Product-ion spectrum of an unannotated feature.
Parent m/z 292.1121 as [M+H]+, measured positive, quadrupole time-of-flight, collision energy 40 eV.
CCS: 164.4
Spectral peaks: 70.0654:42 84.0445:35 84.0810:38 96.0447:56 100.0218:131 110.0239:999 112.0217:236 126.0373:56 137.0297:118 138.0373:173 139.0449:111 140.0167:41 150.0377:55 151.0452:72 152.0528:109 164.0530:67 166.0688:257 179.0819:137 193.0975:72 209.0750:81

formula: C14H17N3O2S
smiles: Cc1csc(C2CCCCN2C(=O)c2cc(C)on2)n1
name: 1-(5-methyl-1,2-oxazole-3-carbonyl)-2-(4-methyl-1,3-thiazol-2-yl)piperidine
